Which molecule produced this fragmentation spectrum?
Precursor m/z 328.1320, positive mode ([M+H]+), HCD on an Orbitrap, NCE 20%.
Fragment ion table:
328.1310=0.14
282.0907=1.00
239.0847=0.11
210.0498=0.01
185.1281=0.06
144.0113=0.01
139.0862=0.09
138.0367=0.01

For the [M+H]+ case the neutral comes to 328.1320 - 1.0073 = 327.1247 Da.
Formula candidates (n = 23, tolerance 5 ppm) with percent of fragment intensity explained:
C9H22ClN7O2S +0.9 ppm, 99%
C15H14FN7O +1.0 ppm, 94%
C14H21N3O4S -1.7 ppm, 100%
C12H15F2N7O2 -2.5 ppm, 94%
C13H19FN5O2P -4.0 ppm, 98%
Fragment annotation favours C14H21N3O4S, with a -1.7 ppm error and RDBE of 6.
Assigned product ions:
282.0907 C12H16N3O3S+, loss of ethanol (C2H6O)
239.0847 C11H15N2O2S+, loss of C3H7NO2
185.1281 C9H17N2O2+, loss of C5H5NO2S
139.0862 C7H11N2O+, loss of C7H11NO3S
Match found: C14H21N3O4S / c1ccc(S(=O)(=O)N2CCC(CNC(=O)OCC)CC2)cn1
